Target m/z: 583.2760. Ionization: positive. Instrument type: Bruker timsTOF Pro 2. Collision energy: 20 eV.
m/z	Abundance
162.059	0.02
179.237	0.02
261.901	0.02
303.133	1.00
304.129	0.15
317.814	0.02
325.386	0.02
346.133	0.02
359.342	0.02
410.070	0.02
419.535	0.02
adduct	[2M+Na]+
formula	C14H20N2O4
